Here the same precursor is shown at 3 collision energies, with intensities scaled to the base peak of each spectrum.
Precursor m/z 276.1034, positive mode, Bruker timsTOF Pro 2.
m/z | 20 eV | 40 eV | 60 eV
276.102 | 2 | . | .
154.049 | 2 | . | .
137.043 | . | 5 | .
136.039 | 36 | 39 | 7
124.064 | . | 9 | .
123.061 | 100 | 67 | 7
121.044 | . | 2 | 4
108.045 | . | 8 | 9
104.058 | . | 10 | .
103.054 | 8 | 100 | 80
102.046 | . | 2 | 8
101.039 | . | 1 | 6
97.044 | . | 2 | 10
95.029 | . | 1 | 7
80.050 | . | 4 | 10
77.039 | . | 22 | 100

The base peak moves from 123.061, C8H8F+, at the lowest energy to 77.039, C6H5+, at the highest.
Q: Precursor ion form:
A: [M+H]+
Q: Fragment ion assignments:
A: 136.039 C7H6NO2+; 123.061 C8H8F+; 103.054 C8H7+; 97.044 C6H6F+; 77.039 C6H5+
Q: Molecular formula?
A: C15H14FNO3
Q: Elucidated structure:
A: Cc1ccc(C(=O)OCCc2ccc(F)cc2)c(=O)[nH]1
Q: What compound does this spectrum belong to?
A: 2-(4-fluorophenyl)ethyl 6-methyl-2-oxo-1,2-dihydropyridine-3-carboxylate
